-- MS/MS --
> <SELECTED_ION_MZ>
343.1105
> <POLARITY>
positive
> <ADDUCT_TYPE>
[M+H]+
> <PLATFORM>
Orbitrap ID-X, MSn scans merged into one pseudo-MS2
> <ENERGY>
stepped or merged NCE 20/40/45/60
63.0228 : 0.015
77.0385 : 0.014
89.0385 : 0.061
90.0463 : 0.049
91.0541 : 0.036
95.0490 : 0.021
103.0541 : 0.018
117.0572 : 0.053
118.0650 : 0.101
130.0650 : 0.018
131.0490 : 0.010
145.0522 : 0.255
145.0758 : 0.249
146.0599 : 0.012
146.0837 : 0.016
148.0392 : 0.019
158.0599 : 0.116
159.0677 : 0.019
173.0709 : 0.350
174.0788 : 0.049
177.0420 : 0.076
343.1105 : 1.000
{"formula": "C18H18N2O3S", "smiles": "Cc1ccc(C)c(S(=O)(=O)NCc2ccc(-c3ccco3)nc2)c1"}
